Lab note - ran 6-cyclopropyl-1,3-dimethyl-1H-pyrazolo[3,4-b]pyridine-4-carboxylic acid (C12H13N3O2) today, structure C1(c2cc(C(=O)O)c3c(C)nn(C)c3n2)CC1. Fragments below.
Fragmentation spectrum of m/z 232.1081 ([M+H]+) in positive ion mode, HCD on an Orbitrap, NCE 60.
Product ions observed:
       m/z     Height annotation
   172.087       1000  C10H10N3+
   216.077        944 C11H10N3O2+
    91.054        857
    79.054        799
   117.057        730
   146.071        671    C8H8N3+
   104.049        669
   186.102        520  C11H12N3+
